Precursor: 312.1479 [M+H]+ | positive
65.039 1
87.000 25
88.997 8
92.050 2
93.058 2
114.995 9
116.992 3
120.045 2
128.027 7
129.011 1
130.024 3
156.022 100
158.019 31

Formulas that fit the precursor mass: C8H22ClN9S (-0.4 ppm), C15H22ClN3O2 (+1.8 ppm), C13H27ClNO3P (-3.5 ppm), C13H26FNO2S2 (+5.5 ppm); 30 CHNOPSFCl formulas within 10 ppm
What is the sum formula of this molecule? C15H22ClN3O2
Molecular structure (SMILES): COc1ncc(CN2CCCCCNC(=O)CC2)cc1Cl
MS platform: Bruker timsTOF Pro 2
CE: 40 eV
Collision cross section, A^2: 172.6
